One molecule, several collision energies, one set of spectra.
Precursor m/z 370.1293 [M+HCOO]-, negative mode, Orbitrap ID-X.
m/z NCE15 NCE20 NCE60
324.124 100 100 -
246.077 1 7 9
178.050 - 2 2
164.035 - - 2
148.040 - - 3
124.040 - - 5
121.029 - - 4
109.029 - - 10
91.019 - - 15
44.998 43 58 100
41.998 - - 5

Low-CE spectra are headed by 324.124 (C19H18NO4-); high-CE spectra are headed by 44.998 (CHO2-).
- Which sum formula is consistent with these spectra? C19H19NO4
- Annotation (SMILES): c1(C(O)(CNC(=O)c2ccc3c(c2)OCO3)C2CC2)ccccc1
